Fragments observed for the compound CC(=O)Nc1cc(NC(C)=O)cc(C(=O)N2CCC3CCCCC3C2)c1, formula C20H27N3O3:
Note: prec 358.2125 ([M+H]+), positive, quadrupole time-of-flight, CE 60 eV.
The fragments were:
mz,intensity,formula
79.0541,7,C6H7+
80.0492,12,C5H6N+
81.0698,20,C6H9+
95.0856,4,C7H11+
107.0605,98,
108.0446,28,C6H6NO+
109.0286,4,
121.0763,4,C7H9N2+
122.0605,4,C7H8NO+
132.0447,7,C8H6NO+
135.0559,4,
148.0636,13,C8H8N2O+
149.0714,100,C8H9N2O+
150.0555,33,
177.0663,12,C9H9N2O2+
191.0822,61,C10H11N2O2+
219.0768,20,C11H11N2O3+
